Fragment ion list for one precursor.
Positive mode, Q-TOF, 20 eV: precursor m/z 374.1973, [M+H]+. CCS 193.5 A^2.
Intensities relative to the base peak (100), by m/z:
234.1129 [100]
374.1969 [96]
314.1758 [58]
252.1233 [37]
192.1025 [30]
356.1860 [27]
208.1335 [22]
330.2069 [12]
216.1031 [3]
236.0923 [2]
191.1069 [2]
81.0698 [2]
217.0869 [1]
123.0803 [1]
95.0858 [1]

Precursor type [M+H]+; M(neutral) = 374.1973 - 1.0073 = 373.1900 Da.
Candidates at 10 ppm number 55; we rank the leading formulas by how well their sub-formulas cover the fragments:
C21H27NO5 +2.9 ppm, 99%
C19H29F2NO2S +3.5 ppm, 99%
C15H28N5O4P +5.7 ppm, 96%
C11H25F2N7O5 +4.0 ppm, 89%
Coverage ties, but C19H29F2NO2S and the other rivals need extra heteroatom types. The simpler C21H27NO5 is right (+2.9 ppm; RDBE 9).
Peak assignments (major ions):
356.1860 C21H26NO4+, loss of water (H2O)
330.2069 C20H28NO3+, loss of carbon dioxide (CO2)
314.1758 C19H24NO3+, loss of acetic acid (C2H4O2)
252.1233 C13H18NO4+, loss of C8H10O
234.1129 C13H16NO3+, loss of C8H12O2
208.1335 C12H18NO2+, loss of C9H10O3
192.1025 C11H14NO2+, loss of C10H14O3
We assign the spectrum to 2-{2-[2-(cyclohex-2-en-1-yl)acetyl]-6,7-dimethoxy-1,2,3,4-tetrahydroisoquinolin-1-yl}acetic acid, formula C21H27NO5, SMILES COc1cc2c(cc1OC)C(CC(=O)O)N(C(=O)CC1C=CCCC1)CC2.
